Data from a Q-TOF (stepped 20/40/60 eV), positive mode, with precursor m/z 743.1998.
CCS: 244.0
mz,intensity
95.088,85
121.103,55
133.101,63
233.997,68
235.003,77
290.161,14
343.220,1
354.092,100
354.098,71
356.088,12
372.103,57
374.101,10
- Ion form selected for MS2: [2M+H]+
- What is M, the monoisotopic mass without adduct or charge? 371.0958
- Which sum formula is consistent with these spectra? C17H22ClNO4S
- Note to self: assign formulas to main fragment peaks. 372.103 C17H23ClNO4S+, 354.092 C17H21ClNO3S+, 133.101 C10H13+
- How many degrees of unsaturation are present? 7
- Detected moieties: methoxy; sulfonamide; benzene ring; aryl chloride
- Structure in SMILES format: COc1ccc(Cl)c(S(=O)(=O)N2CC3(CCOCC3)C2C2CC2)c1
